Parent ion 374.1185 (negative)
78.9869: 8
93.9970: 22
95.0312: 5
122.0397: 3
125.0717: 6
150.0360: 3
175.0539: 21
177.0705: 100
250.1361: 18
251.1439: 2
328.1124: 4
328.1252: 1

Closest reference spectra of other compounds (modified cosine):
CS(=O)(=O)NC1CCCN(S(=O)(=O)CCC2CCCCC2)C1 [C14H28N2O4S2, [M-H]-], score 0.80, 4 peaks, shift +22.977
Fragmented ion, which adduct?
[M+HCOO]-
What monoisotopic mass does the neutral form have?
329.1209
Formulas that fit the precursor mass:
C12H22F2NO5P (-0.2 ppm), C11H25Cl2N5S (-1.4 ppm), C14H20FN3O3S (-2.0 ppm), C12H20ClN7S (+4.1 ppm), C10H24N3O5PS (+8.7 ppm); 52 CHNOPSFCl formulas within 10 ppm
Assigned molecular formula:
C14H20FN3O3S
Structure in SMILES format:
CS(=O)(=O)N1CCC(CNC(=O)NCc2ccc(F)cc2)C1
Instrument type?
Bruker timsTOF Pro 2
Which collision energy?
40 eV
Collision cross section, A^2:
183.4
